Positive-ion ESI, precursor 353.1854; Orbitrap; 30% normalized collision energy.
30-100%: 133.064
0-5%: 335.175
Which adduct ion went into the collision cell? [M+H]+. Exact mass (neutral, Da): 352.1787. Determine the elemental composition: C21H24N2O3. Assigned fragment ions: 133.064 C9H9O+. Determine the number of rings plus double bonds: 11. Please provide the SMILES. COc1ccc(N2CC(CNC(=O)c3ccc(C)c(C)c3)CC2=O)cc1.
